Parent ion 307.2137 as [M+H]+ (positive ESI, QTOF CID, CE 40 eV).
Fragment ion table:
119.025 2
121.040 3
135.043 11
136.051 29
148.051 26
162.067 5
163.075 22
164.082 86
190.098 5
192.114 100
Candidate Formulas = C14H31N2O3P (-2.6 ppm), C16H26N4O2 (+2.8 ppm), C15H31ClN2O2 (-3.2 ppm), C15H30O6 (+7.1 ppm); 11 CHNOPSFCl formulas within 10 ppm
Formula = C16H26N4O2
Rdbe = 6
Smiles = CCN(CC)c1ccc(NC(=O)N2CC(C)OC(C)C2)cn1
